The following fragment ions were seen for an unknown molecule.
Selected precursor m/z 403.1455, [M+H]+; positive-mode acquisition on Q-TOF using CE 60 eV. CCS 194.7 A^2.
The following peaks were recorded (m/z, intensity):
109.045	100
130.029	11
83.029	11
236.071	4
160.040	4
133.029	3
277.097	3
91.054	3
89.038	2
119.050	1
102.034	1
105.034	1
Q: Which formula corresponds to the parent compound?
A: C24H19FN2O3
Q: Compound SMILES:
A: c1(CN(C)C(=O)c2cccc(CN3C(=O)c4ccccc4C3=O)c2)ccccc1F
